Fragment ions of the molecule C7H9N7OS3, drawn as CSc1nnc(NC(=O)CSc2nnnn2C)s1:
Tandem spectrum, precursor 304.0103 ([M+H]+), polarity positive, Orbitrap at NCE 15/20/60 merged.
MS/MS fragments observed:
304.0103  31%,
219.9668  54%,
191.9716  100%,
177.9560  6%,
173.9788  7%,
164.9607  7%,
157.0177  41%,
147.9995  32%,
118.9728  8%,
105.9774  12%,
101.0165  11%,
90.9667  55%,
89.0163  6%,
87.0008  7%,
74.0055  17%,
59.9899  9%,
56.0128  23%,
55.0288  9%,
44.9791  6%,
43.0289  6%
